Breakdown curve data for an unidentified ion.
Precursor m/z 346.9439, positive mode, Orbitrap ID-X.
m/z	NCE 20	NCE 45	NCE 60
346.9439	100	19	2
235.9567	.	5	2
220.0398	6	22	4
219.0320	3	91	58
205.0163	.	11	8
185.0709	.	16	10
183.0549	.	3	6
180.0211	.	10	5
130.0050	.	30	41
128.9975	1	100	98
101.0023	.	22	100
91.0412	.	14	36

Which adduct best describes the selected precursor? [M+H]+
Molecular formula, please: C11H8ClIN2O
Structure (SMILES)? Cc1nc(I)ccc1Oc1ccnc(Cl)c1
